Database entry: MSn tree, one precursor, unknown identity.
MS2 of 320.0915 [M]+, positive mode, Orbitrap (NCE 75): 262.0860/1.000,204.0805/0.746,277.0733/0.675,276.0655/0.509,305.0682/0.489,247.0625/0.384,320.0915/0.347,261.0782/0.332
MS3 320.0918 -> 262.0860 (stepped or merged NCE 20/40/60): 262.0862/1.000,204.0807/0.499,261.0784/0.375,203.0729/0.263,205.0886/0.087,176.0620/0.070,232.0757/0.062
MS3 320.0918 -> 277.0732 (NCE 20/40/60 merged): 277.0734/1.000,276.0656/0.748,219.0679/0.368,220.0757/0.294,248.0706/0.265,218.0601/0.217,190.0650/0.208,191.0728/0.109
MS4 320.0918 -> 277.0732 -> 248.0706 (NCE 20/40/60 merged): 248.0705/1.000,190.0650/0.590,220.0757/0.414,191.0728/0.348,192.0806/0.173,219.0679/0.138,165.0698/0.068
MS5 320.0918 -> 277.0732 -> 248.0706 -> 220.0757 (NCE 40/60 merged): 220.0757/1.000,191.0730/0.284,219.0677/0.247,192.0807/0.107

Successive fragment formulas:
C19H14NO4+ -(C2H2O2)-> C17H12NO2+
C19H14NO4+ -(C2H3O)-> C17H11NO3+ -(CHO)-> C16H10NO2+ -(CO)-> C15H10NO+
Composition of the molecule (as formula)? C19H14NO4+. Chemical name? Pseudocoptisine. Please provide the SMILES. c1c2c(cc3c1OCO3)-c1cc3cc4c(cc3c[n+]1CC2)OCO4.
